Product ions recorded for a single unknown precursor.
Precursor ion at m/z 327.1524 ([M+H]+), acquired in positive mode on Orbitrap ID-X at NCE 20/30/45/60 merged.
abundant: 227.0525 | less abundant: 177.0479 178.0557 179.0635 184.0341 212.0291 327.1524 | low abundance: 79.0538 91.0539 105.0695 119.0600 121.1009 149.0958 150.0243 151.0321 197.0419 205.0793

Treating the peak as [M+H]+ leaves a neutral of 327.1524 - 1.0073 = 326.1451 Da.
The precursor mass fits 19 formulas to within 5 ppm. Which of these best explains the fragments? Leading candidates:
C11H18N8O4 +0.1 ppm, 97%
C19H22N2OS -0.5 ppm, 100%
C13H21F3N2O4 -0.7 ppm, 83%
Fragment-based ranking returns C19H22N2OS; error = -0.5 ppm, RDBE = 10.
Taking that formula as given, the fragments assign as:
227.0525 C14H11OS+, loss of C5H12N2
212.0291 C13H8OS+, loss of C6H15N2
184.0341 C12H8S+, loss of C7H15N2O
179.0635 C9H11N2S+, loss of C10H12O
177.0479 C9H9N2S+, loss of C10H14O
Result: 1-methyl-4-{2-[(4-methylphenyl)sulfanyl]benzoyl}piperazine | C19H22N2OS | Cc1ccc(Sc2ccccc2C(=O)N2CCN(C)CC2)cc1
